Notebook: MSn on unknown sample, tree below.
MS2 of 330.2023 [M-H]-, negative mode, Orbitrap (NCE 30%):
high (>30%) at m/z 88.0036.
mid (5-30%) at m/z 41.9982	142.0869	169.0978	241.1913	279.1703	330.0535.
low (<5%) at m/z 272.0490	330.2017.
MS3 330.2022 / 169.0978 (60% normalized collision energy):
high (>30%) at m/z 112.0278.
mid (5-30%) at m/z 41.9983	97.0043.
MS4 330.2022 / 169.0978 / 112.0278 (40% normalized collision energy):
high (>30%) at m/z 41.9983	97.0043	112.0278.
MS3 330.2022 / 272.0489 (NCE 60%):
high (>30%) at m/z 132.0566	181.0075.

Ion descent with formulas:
C15H28N3O5-, minus C7H15NO3 gives C8H13N2O2-, minus C4H9 gives C4H4N2O2-
Neutral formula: C15H29N3O5. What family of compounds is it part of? Organic oxygen compounds > Organooxygen compounds > Alcohols and polyols. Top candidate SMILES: C(C)(C)(C)C(NC(=O)C(CC(C)C)C(O)C(=O)NO)C(=O)NC. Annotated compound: Marimastat.
